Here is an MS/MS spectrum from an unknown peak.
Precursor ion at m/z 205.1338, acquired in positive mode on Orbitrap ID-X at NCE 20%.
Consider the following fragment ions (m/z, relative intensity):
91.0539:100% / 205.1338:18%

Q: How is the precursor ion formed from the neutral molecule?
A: [M+H]+
Q: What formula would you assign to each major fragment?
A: 91.0539 C7H7+
Q: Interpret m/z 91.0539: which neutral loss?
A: C5H10N2O
Q: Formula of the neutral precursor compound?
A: C12H16N2O
Q: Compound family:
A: Benzenoids > Benzene and substituted derivatives
Q: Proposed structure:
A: NCC1CC(=O)N(Cc2ccccc2)C1
Q: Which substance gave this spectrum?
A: Nebracetam
